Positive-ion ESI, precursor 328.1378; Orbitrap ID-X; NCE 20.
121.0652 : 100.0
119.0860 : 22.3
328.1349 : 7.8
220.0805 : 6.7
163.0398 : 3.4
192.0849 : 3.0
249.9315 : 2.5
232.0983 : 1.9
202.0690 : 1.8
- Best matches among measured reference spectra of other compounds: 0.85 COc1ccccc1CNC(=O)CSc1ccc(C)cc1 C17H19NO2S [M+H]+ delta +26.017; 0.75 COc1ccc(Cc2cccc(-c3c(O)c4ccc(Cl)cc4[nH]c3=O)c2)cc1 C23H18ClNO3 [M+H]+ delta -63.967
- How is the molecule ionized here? [M+H]+
- Identify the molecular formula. C19H21NO2S
- Interpreted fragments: 220.0805 C12H14NOS+; 192.0849 C11H14NS+; 121.0652 C8H9O+; 119.0860 C9H11+
- Elucidated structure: CCc1ccc(C2SCC(=O)N2Cc2ccc(OC)cc2)cc1
